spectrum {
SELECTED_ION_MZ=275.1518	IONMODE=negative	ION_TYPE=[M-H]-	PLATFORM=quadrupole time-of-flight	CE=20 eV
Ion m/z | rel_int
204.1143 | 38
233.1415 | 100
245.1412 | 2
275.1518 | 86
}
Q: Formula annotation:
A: C14H20N4O2
Q: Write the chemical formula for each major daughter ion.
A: 233.1415 C12H17N4O-, 204.1143 C11H14N3O-
Q: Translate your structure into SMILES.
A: CC(=O)N1CC(C(=O)NC2CCCc3nn(C)cc32)C1
Q: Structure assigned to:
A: 1-acetyl-N-(2-methyl-4,5,6,7-tetrahydro-2H-indazol-4-yl)azetidine-3-carboxamide
